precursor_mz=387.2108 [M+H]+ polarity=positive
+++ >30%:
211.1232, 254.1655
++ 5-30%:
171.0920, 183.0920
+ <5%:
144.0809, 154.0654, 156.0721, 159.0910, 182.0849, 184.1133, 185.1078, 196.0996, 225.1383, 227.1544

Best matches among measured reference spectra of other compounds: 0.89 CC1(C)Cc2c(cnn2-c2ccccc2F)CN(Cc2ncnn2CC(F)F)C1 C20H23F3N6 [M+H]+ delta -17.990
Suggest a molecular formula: C20H24F2N6
Product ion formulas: 254.1655 C16H20N3+, 225.1383 C15H17N2+, 211.1232 C14H15N2+, 183.0920 C12H11N2+, 171.0920 C11H11N2+
Structure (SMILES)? CC1(C)Cc2c(cnn2-c2ccccc2)CN(Cc2ncnn2CC(F)F)C1
MS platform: Bruker timsTOF Pro 2
Energy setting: 40 eV
Collision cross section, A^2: 192.8
